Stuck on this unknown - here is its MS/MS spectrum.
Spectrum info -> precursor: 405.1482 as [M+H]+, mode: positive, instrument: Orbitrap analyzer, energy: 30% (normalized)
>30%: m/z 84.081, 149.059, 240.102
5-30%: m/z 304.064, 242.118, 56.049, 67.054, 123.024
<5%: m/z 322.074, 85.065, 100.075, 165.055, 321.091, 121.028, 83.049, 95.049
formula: C20H24N2O5S
smiles: CCOc1cccc(C(=O)Nc2ccc(S(=O)(=O)NCC3CCCO3)cc2)c1
